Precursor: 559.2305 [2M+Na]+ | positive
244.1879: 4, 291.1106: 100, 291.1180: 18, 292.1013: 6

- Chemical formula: C16H16N2O2
- Give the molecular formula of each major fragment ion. 291.1106 C16H16N2NaO2+
- Instrument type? Bruker timsTOF Pro 2
- Energy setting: 40 eV
- Collision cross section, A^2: 237.0
